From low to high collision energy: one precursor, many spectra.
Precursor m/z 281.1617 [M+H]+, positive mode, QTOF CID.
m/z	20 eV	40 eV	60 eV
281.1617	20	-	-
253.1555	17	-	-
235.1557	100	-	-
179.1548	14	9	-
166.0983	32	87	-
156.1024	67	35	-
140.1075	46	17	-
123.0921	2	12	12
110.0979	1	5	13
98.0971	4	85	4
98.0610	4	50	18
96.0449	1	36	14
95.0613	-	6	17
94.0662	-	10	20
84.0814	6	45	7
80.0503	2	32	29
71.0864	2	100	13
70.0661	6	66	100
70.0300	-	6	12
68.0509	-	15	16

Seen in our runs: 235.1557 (C12H19N4O+) tops the low-energy scan, 70.0661 (C4H8N+) tops the high-energy scan.
fragments	235.1557 C12H19N4O+, 166.0983 C8H12N3O+, 123.0921 C7H11N2+, 98.0610 C5H8NO+, 96.0449 C5H6NO+, 84.0814 C5H10N+, 80.0503 C5H6N+, 71.0864 C5H11+
formula	C13H20N4O3
smiles	CC(C)CCn1cc(C(=O)N2CCCC2C(=O)O)nn1
